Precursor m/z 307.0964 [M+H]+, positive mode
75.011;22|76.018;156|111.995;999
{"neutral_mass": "306.0884", "formula": "C14H15ClN4O2", "fragments": "111.995 C5H3ClN+, 76.018 C5H2N+", "groups": "amide, pyridine, piperidine, aryl chloride", "smiles": "Cc1nc(C2CCCN(C(=O)c3ccc(Cl)cn3)C2)no1", "instrument": "Bruker timsTOF Pro 2", "collision_energy": "60 eV", "ccs": "166.4"}
